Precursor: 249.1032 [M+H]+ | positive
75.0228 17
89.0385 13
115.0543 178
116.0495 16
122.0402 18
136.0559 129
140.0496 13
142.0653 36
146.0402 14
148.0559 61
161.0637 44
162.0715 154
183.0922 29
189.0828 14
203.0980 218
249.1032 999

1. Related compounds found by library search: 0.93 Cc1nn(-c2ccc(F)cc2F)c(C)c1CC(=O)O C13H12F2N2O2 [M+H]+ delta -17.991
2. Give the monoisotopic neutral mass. 248.0961
3. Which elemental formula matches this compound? C13H13FN2O2
4. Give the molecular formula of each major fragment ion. 203.0980 C12H12FN2+
5. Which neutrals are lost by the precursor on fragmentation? CH2O2 (formic acid (or H2O + CO)) to 203.0980
6. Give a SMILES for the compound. Cc1nn(-c2ccccc2F)c(C)c1CC(=O)O
7. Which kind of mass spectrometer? Orbitrap ID-X, MSn scans merged into one pseudo-MS2
8. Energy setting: merged NCE 20/40/45/60
